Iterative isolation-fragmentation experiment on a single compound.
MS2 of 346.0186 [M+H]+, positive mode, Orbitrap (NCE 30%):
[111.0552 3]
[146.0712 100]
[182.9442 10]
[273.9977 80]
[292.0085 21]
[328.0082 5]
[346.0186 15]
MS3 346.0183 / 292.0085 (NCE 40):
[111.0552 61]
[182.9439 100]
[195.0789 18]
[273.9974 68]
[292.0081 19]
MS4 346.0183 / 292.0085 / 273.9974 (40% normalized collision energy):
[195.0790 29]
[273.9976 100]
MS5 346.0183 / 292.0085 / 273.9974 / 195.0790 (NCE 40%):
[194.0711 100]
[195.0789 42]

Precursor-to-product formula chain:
C15H13BrN3O2+, minus C3H2O gives C12H11BrN3O+, minus H2O gives C12H9BrN3+, minus Br gives C12H9N3+
- Proposed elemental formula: C15H12BrN3O2
- SMILES: O=C1CCN(C(=O)c2ccc(Br)cc2)c2cnccc2N1
